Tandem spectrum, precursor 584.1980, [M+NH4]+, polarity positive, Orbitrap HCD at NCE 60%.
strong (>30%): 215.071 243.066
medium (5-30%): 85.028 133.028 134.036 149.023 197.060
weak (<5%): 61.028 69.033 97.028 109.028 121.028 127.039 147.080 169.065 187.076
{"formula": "C26H30O14", "name": "Mulberroside F", "smiles": "OCC1OC(Oc2cc(O)cc(-c3cc4ccc(OC5OC(CO)C(O)C(O)C5O)cc4o3)c2)C(O)C(O)C1O"}
